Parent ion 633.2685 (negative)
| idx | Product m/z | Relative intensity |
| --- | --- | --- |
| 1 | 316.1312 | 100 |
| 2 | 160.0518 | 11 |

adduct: [2M-H]-
formula: C16H19N3O4
smiles: O=C(NCC(C(=O)O)C1CCOCC1)c1cn2ccccc2n1
instrument: Bruker timsTOF Pro 2
collision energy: 40 eV
ccs: 240.3
